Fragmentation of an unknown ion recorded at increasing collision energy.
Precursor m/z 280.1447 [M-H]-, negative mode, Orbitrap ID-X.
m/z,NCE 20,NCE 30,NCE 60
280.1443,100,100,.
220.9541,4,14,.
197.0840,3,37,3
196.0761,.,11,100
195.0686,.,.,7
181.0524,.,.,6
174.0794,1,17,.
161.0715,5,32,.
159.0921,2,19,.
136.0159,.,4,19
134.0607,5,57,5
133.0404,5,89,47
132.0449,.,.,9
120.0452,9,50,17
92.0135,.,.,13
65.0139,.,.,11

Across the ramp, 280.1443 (C17H18N3O-) is the base peak at the low end and 196.0761 (C13H10NO-) at the high end.
{"fragments": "197.0840 C13H11NO-; 196.0761 C13H10NO-; 174.0794 C10H10N2O-; 161.0715 C9H9N2O-; 159.0921 C10H11N2-; 120.0452 C7H6NO-", "formula": "C17H19N3O", "smiles": "Cc1ccc(N(CC2=NCCN2)c2cccc(O)c2)cc1", "name": "phentolamine"}
